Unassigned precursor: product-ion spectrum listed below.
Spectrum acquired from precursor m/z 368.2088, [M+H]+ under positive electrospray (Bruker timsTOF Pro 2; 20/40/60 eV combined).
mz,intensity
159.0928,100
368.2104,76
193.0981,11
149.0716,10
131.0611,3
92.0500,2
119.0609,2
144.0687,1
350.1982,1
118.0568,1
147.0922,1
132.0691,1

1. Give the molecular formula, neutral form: C20H25N5O2
2. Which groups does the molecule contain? amide; benzene ring; imidazole; pyrazole
3. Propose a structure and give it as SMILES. n1(C)c(CCNC(=O)c2nn(C)c3c2CC(C)OC3C)nc2ccccc21
